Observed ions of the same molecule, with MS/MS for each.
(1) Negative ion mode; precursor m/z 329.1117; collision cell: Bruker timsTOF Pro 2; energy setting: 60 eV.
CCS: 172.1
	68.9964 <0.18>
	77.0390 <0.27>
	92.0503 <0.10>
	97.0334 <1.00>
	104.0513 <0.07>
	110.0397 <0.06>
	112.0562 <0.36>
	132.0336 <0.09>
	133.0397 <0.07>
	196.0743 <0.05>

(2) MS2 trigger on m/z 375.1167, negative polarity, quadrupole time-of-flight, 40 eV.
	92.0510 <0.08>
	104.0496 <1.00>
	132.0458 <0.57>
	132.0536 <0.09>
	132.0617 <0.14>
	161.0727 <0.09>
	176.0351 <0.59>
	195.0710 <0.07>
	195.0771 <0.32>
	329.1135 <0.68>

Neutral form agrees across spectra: 330.1190 from 329.1117 as [M-H]-; 330.1185 from 375.1167 as [M+HCOO]-.
1. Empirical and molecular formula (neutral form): C15H17F3N2O3
2. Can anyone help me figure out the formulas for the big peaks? from the [M-H]- precursor, 112.0562 C6H7FN-, 110.0397 C6H5FN-, 92.0503 C6H6N-, 77.0390 C6H5-, 68.9964 CF3-
3. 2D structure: CC1(C(F)(F)F)CCN(C(=O)NCc2cccc(C(=O)O)c2)C1
